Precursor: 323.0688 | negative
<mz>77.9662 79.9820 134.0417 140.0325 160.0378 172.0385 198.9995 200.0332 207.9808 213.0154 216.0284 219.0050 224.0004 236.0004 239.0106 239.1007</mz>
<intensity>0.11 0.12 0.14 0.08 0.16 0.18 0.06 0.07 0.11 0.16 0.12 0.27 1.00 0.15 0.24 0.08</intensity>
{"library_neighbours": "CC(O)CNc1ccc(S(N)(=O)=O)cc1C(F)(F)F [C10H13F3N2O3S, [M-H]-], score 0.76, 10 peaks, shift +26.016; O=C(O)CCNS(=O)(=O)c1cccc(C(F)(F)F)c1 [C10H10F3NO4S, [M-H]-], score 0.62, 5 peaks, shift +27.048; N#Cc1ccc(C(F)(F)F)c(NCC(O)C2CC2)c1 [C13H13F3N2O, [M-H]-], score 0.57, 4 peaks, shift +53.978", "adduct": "[M-H]-", "formula": "C12H15F3N2O3S", "precursor_ion": "C12H14F3N2O3S-", "fragments": "239.0106 C7H6F3N2O2S-; 224.0004 C7H5F3NO2S-; 219.0050 C7H5F2N2O2S-; 172.0385 C8H5F3N-; 160.0378 C7H5F3N-", "smiles": "C1CCC1(O)CNc1ccc(S(N)(=O)=O)cc1C(F)(F)F", "instrument": "Bruker timsTOF Pro 2", "collision_energy": "40 eV", "ccs": "167.7"}
